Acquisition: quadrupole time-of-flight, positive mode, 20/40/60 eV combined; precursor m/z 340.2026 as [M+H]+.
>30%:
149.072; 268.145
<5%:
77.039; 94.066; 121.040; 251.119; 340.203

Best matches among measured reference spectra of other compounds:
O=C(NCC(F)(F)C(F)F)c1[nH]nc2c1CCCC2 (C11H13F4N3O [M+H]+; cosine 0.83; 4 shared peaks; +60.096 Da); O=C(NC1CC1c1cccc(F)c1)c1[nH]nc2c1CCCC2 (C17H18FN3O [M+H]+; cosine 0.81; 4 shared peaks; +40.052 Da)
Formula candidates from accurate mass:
C17H26FN3O3 (-1.5 ppm), C20H25N3O2 (+1.9 ppm), C18H30NO3P (-3.0 ppm), C15H26ClN7 (+4.4 ppm), C15H25F4N3O (+5.7 ppm); 29 CHNOPSFCl formulas within 10 ppm
Elemental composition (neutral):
C20H25N3O2
MS2 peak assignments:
268.145 C16H18N3O+, 251.119 C16H15N2O+, 149.072 C8H9N2O+
Lost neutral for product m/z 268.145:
C4H8O
Molecular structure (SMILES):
CC1(C)COC(c2ccccc2)CN1C(=O)c1[nH]nc2c1CCCC2
